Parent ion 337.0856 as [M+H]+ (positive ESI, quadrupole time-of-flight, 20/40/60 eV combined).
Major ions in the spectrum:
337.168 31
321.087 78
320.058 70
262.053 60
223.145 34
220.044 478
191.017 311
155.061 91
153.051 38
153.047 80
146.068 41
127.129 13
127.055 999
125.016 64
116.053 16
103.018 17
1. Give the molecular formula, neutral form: C15H16N2O5S
2. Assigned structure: NC(=O)COC(=O)CCNS(=O)(=O)c1ccc2ccccc2c1
